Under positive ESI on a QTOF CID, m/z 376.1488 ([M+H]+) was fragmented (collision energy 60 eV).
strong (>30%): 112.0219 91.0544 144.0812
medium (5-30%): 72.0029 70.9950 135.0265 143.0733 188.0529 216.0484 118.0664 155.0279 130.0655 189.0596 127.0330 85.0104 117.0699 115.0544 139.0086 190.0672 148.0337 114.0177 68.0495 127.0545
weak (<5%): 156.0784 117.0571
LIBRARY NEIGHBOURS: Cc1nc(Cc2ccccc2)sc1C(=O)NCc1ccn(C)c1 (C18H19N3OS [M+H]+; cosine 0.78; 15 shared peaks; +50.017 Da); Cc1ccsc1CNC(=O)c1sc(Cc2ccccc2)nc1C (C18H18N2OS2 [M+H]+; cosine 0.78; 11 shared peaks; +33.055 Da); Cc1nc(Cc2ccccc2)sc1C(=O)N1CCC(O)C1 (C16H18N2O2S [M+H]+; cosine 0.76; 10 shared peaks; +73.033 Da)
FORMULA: C22H21N3OS
FRAGMENTS: 144.0812 C10H10N+, 112.0219 C5H6NS+, 91.0544 C7H7+
DIAGNOSTIC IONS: 130.0655 = indolylmethyl (quinolinium), 91.0544 = benzyl/tropylium
GROUPS: amide, benzene ring, indole, thiazole
SMILES: c1(C)nc(Cc2ccccc2)sc1C(=O)NCCc1c[nH]c2ccccc12
